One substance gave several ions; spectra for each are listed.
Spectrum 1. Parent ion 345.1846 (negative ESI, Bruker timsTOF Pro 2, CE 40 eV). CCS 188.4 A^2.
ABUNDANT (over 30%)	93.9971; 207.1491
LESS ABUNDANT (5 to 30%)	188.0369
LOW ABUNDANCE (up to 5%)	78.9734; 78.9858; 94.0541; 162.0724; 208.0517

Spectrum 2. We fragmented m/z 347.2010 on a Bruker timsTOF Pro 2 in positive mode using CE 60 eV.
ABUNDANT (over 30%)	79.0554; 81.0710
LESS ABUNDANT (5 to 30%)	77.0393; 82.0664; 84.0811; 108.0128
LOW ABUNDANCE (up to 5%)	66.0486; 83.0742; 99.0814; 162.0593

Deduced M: 346.1919 from 345.1846 as [M-H]-; 346.1937 from 347.2010 as [M+H]+.
FORMULA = C16H30N2O4S
FRAGMENTS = from the [M-H]- precursor, 207.1491 C12H19N2O-; 93.9971 CH4NO2S-; 78.9858 CH3O2S-; 78.9734 HNO2S-
SMILES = CC(C)OC1CC(NC(=O)C2CCN(S(C)(=O)=O)CC2)C1(C)C
